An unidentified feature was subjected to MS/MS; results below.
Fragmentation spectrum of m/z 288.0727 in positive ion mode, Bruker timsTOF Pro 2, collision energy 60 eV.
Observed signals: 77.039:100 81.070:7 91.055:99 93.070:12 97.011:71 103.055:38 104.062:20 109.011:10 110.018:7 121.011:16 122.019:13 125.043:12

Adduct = [M+H]+
Neutral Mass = 287.0650
Precursor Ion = C12H18NO3S2+
Formula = C12H17NO3S2
Rdbe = 5
Smiles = CC1(c2ccc(S(=O)(=O)N3CCOCC3)s2)CC1
